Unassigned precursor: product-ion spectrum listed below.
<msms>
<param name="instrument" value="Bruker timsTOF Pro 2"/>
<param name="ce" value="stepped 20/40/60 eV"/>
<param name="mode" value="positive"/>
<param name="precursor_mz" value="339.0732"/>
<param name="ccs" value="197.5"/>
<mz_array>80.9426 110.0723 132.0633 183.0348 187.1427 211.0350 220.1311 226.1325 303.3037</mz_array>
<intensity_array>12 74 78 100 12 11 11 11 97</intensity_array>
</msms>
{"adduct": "[M+H]+", "formula": "C16H16ClFN2OS", "smiles": "NC(=O)c1csc(CNC(c2ccc(F)c(Cl)c2)C2CC2)c1"}
